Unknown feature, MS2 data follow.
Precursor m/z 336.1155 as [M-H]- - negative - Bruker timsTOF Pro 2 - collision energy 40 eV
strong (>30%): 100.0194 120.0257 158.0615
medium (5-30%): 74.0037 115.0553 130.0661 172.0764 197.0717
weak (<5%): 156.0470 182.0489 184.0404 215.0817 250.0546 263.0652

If [M-H]- is correct, the neutral compound is 336.1155 + 1.0073 = 337.1228 Da.
Accurate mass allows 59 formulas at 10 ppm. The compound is C19H16FN3O2 (+0.4 ppm, 13 rings plus double bonds).
MS2 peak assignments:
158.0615 C10H8NO-, loss of C9H7FN2O
130.0661 C9H8N-, loss of C10H7FN2O2
120.0257 C7H3FN-, loss of C12H12N2O2
115.0553 C9H7-, loss of C10H8FN3O2
100.0194 C7H2N-, loss of C12H13FN2O2
In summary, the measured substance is C(=O)(NC)C1Cc2ccccc2CN1C(=O)c1ccc(F)c(C#N)c1, of composition C19H16FN3O2.
